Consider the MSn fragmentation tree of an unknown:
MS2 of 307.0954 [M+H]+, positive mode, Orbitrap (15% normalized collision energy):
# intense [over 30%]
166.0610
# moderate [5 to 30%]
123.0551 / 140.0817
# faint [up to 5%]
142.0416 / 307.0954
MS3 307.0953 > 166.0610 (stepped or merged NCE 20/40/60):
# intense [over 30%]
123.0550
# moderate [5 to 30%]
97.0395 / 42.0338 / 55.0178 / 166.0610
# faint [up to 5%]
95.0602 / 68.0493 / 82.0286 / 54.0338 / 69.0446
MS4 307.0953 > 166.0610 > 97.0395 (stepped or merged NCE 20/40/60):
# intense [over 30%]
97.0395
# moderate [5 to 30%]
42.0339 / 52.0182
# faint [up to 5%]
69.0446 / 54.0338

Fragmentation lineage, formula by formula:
C14H16ClN4O2+ -(C7H8ClN)-> C7H8N3O2+ -(C3H3NO)-> C4H5N2O+
Question: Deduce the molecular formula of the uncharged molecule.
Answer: C14H15ClN4O2
Question: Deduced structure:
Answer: c1cnn(CCNC(=O)Nc2cccc(Cl)c2C)c(=O)c1
